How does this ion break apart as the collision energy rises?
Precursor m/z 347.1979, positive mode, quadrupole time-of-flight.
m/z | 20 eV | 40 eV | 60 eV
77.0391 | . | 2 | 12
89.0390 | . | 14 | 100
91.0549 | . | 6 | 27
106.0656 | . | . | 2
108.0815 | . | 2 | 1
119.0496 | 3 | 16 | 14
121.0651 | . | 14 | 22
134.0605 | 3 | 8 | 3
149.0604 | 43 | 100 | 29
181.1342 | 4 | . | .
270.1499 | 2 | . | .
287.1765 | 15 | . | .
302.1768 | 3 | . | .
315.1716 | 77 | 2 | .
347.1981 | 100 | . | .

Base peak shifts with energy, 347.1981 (C19H27N2O4+) first, then 89.0390 (C7H5+) at the top of the ramp.
{"adduct": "[M+H]+", "fragments": "315.1716 C18H23N2O3+, 287.1765 C17H23N2O2+, 149.0604 C9H9O2+, 121.0651 C8H9O+, 119.0496 C8H7O+, 91.0549 C7H7+, 89.0390 C7H5+, 77.0391 C6H5+", "formula": "C19H26N2O4", "smiles": "COCc1cccc(C(=O)N2CCC(C3CCC(C(N)=O)O3)CC2)c1"}
